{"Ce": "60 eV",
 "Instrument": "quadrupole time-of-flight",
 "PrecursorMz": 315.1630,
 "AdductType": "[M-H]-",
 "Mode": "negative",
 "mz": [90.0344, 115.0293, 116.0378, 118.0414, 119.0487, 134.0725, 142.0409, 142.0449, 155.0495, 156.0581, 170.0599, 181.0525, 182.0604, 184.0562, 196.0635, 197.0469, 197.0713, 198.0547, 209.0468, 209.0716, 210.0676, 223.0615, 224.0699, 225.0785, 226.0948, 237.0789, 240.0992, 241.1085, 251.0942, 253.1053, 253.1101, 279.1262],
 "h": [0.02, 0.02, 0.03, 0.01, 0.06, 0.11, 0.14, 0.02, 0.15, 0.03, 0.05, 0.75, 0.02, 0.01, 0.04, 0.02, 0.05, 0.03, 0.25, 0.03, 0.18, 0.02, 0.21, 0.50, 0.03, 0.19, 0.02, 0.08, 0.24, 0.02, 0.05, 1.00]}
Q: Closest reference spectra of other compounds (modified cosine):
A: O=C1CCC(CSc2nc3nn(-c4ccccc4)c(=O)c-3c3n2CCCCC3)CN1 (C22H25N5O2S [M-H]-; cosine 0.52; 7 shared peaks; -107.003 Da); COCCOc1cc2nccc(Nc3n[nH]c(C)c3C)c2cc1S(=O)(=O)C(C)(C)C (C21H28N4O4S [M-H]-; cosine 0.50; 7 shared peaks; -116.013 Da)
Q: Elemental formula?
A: C17H21FN4O
Q: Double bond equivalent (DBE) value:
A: 9
Q: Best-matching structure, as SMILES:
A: CC(C)c1cc(C(=O)Nc2c(F)cccc2N2CCCC2)n[nH]1
Q: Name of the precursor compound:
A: N-[2-fluoro-6-(pyrrolidin-1-yl)phenyl]-5-(propan-2-yl)-1H-pyrazole-3-carboxamide
